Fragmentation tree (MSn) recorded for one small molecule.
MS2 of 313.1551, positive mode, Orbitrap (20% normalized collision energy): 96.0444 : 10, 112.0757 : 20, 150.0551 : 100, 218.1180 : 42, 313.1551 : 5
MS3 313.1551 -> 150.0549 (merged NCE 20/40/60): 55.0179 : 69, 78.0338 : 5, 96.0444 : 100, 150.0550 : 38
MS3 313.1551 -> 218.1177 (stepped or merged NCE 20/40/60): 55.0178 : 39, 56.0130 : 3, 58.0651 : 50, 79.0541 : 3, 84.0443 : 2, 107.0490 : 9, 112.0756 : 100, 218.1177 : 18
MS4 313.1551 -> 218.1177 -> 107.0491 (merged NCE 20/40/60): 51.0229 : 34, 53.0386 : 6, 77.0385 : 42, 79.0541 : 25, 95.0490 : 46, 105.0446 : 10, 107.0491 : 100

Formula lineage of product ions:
C18H21N2O3+ -(C10H13NO)-> C8H8NO2+
C18H21N2O3+ -(C5H5NO)-> C13H16NO2+ -(C6H9NO)-> C7H7O+
Q: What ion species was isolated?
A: [M+H]+
Q: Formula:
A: C18H20N2O3
Q: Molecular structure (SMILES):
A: CC1CN(C(=O)CCn2ccccc2=O)Cc2ccccc2O1
